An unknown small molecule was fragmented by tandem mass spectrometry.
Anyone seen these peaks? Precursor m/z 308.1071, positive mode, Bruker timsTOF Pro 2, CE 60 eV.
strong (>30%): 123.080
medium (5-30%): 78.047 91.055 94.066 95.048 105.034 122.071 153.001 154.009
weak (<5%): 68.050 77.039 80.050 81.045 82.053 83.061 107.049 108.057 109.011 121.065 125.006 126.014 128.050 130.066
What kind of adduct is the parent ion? [M+H]+
What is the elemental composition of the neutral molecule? C14H17N3O3S
Molecular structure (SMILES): COCc1ccc(S(=O)(=O)Cc2nc(C3CC3)n[nH]2)cc1
Assigned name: 3-cyclopropyl-5-{[4-(methoxymethyl)benzenesulfonyl]methyl}-1H-1,2,4-triazole
